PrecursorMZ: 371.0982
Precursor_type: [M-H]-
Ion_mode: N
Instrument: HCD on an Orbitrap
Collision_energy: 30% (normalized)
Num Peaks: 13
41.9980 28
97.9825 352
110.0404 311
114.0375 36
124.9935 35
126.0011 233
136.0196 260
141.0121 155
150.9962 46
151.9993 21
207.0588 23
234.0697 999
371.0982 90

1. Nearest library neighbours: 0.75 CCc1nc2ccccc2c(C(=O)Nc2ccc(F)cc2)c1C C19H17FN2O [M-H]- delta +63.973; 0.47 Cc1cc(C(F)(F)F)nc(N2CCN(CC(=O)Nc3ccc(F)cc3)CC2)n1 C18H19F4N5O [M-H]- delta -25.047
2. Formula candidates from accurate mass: C18H17FN4O2S (-0.4 ppm), C16H11F3N8 (-1.1 ppm), C21H16N4OS (+2.7 ppm), C15H23F3O3S2 (+3.8 ppm), C12H19ClF6N2O2 (+4.2 ppm); 66 CHNOPSFCl formulas within 5 ppm
3. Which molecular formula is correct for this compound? C18H17FN4O2S
4. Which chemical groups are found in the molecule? urea; benzene ring; piperidine; furan; aryl fluoride
5. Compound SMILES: O=C(Nc1ccc(F)cc1)N1CCC(c2nnc(-c3ccco3)s2)CC1
